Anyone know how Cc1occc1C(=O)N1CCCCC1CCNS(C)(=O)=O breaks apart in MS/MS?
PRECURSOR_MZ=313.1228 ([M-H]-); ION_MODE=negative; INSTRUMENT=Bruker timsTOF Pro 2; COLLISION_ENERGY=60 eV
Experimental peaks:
dominant | 63.9614 78.9756 78.9862 93.9964
intermediate | 81.0326 81.0348 205.0980
CCS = 173.2
